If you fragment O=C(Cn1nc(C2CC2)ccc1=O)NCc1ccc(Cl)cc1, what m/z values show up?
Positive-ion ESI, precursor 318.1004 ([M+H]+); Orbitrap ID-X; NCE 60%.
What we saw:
| MZ | RelativeIntensity |
| :-: | :-: |
| 92.0490 | 6 |
| 93.0569 | 14 |
| 94.0647 | 9 |
| 120.0440 | 8 |
| 121.0518 | 43 |
| 122.0596 | 8 |
| 125.0148 | 19 |
| 149.0705 | 100 |
